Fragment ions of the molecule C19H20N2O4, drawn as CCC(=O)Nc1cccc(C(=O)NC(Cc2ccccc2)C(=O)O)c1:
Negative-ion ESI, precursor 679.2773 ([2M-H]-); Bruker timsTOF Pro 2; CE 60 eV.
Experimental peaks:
91.0557;3
135.0560;7
148.0768;26
176.0719;7
191.0830;21
203.0830;38
239.1195;50
268.1353;2
293.1299;5
295.1459;100
339.1358;19
CCS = 252.1
